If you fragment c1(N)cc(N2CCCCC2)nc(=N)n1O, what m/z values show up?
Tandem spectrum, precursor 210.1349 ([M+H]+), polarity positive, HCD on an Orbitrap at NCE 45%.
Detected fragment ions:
(84.080,56) "C5H10N+"
(110.058,44) "C4H6N4+"
(125.069,5) "C4H7N5+"
(137.082,22) "C6H9N4+"
(150.077,17) "C6H8N5+"
(164.093,100) "C7H10N5+"
(178.109,6) "C8H12N5+"
(193.132,4) "C9H15N5+"
